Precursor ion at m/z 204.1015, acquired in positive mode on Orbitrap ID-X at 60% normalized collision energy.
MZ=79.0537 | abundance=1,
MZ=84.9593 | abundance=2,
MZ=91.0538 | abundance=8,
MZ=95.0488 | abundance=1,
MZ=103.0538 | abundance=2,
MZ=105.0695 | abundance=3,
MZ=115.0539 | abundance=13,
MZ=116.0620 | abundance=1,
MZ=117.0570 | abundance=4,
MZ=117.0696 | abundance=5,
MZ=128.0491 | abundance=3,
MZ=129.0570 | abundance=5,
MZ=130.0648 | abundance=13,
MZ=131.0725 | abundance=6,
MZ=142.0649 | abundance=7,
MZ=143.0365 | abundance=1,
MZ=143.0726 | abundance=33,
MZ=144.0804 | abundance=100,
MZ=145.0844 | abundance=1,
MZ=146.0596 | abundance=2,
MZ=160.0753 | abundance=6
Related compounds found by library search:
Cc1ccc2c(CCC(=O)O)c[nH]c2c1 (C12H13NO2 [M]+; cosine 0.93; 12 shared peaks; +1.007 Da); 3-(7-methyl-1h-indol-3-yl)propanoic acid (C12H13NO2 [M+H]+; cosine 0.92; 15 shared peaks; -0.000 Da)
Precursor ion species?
[M+H]+
Formula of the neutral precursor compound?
C12H13NO2
Composition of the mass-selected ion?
C12H14NO2+
What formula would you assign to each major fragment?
160.0753 C10H10NO+, 144.0804 C10H10N+, 143.0726 C10H9N+, 142.0649 C10H8N+, 131.0725 C9H9N+, 130.0648 C9H8N+, 129.0570 C9H7N+, 115.0539 C9H7+
Which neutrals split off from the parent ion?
C2H4O2 (acetic acid) to 144.0804
Translate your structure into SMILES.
Cc1ccc2c(ccn2CCC(=O)O)c1
